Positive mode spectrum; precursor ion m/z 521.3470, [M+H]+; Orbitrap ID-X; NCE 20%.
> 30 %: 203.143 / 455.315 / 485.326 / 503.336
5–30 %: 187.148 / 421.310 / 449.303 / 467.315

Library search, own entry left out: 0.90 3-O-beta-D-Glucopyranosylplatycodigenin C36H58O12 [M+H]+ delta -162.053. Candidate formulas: C31H47ClF2N2 (+0.3 ppm), C30H48O7 (-0.5 ppm), C26H45ClN8O (-1.5 ppm); 54 CHNOPSFCl formulas within 5 ppm. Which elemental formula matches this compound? C30H48O7. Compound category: Lipids and lipid-like molecules > Prenol lipids. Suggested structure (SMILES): CC1(C)CCC2(C(=O)O)C(O)CC3(C)C(=CCC4C5(C)CC(O)C(O)C(CO)(CO)C5CCC43C)C2C1. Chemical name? Platicodigenin. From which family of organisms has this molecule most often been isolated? Campanulaceae.
